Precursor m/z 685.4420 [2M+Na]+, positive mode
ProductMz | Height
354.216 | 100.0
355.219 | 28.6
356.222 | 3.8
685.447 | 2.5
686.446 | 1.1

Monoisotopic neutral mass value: 331.2260. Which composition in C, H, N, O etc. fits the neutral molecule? C19H29N3O2. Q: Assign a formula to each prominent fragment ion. 354.216 C19H29N3NaO2+. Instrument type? Bruker timsTOF Pro 2. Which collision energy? 20/40/60 eV combined. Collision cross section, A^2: 267.5.
